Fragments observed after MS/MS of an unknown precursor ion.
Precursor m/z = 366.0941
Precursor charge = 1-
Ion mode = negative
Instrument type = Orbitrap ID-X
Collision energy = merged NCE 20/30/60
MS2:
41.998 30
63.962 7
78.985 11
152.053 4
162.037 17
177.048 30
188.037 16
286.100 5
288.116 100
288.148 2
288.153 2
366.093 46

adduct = [M-H]-
formula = C16H21N3O3S2
groups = amide, sulfonamide, benzene ring, piperidine, thiazole
smiles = Cc1cc(C)c2sc(NC(=O)C3CCCCN3S(C)(=O)=O)nc2c1
